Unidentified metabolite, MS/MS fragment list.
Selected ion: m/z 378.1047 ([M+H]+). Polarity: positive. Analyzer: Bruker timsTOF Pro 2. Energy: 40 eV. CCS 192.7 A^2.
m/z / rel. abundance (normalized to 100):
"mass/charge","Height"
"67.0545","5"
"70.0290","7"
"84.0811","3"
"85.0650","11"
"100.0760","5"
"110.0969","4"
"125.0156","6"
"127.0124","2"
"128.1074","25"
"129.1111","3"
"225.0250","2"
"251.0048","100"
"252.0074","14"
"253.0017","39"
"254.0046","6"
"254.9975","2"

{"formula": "C18H20ClN3O2S", "name": "N-{5-[(2-chlorophenyl)methyl]-1,3-thiazol-2-yl}-5-oxa-8-azaspiro[3.5]nonane-8-carboxamide", "smiles": "O=C(Nc1ncc(Cc2ccccc2Cl)s1)N1CCOC2(CCC2)C1"}
